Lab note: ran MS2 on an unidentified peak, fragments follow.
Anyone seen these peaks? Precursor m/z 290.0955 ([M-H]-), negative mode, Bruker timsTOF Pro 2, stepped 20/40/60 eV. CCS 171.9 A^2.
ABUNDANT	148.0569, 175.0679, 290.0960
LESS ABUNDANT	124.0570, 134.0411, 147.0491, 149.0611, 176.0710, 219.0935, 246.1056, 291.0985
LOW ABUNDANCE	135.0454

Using [M-H]-, the arithmetic 290.0955 + 1.0073 gives 291.1028 Da for M.
36 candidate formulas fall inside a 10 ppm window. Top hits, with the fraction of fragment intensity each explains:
C12H19FNO4P -2.7 ppm, 97%
C14H14FN3O3 +2.9 ppm, 97%
C8H15FN7O2P +6.5 ppm, 97%
C9H17N5O4S +9.1 ppm, 97%
C14H14FN3O3 or C9H17N5O4S? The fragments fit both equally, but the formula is C14H14FN3O3 (+2.9 ppm, RDBE 9).
Can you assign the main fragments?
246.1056 C13H13FN3O-, loss of carbon dioxide (CO2)
175.0679 C10H8FN2-, loss of C4H5NO3
The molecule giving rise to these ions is Cc1cc(F)ccc1-n1ccc(C(=O)N(C)CC(=O)O)n1 (C14H14FN3O3).
